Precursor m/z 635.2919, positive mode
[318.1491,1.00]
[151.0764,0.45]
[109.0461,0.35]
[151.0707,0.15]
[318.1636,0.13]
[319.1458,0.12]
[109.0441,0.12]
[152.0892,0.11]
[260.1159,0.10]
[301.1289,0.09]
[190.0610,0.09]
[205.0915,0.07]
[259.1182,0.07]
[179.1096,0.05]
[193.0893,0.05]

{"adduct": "[2M+H]+", "formula": "C18H20FNO3", "fragments": "190.0610 C11H10O3+, 109.0441 C7H6F+", "smiles": "COc1ccc(CCC(=O)NCc2ccc(F)cc2)cc1OC", "instrument": "Bruker timsTOF Pro 2", "collision_energy": "stepped 20/40/60 eV", "ccs": "245.5"}
